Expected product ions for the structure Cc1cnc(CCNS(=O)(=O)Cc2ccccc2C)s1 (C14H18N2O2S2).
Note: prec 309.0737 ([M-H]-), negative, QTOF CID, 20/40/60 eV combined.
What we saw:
strong (>30%): 112.0222 [C5H6NS-] 205.0108 [C6H9N2O2S2-] 309.0719 [C14H17N2O2S2-]
medium (5-30%): 110.0061 [C5H4NS-] 110.0184 [C6H6S-]
weak (<5%): 169.0300 184.0461
CCS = 172.1
